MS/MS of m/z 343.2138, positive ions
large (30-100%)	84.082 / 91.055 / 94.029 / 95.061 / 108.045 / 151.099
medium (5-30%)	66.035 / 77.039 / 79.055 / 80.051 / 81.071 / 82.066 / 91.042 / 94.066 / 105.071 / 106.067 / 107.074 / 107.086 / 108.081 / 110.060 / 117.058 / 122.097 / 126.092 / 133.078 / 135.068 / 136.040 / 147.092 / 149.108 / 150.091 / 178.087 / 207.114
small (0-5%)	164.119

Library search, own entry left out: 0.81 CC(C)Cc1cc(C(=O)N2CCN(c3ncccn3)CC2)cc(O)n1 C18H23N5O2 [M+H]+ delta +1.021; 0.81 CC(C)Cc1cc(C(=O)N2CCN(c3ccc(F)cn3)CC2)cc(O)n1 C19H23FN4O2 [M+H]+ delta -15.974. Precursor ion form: [M+H]+. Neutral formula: C19H26N4O2. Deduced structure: C1(Cc2cnn(C)c2)CCN(C(=O)c2cc(O)nc(CC(C)C)c2)C1. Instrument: Bruker timsTOF Pro 2. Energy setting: 60 eV. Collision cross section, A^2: 183.6.
